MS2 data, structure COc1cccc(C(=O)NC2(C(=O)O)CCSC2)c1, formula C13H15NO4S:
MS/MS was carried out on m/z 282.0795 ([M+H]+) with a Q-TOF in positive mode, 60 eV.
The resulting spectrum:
Major [above 30% of base peak] at m/z 77.039 92.026 107.050.
Moderate [5-30%] at m/z 135.045.
Collision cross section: 160.4
